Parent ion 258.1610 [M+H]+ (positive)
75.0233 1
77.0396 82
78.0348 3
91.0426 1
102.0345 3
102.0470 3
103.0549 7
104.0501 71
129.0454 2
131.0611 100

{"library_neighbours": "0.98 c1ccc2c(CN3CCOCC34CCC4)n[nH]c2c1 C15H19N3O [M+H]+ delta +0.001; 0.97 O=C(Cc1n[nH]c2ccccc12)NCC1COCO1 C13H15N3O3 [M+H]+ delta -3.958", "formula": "C15H19N3O", "precursor_ion": "C15H20N3O+", "fragments": "131.0611 C8H7N2+, 77.0396 C6H5+", "groups": "tertiary amine; benzene ring; morpholine; pyrazole", "smiles": "c1ccc2c(CN3CCOCC3C3CC3)n[nH]c2c1", "instrument": "Bruker timsTOF Pro 2", "collision_energy": "60 eV", "ccs": "159.7"}
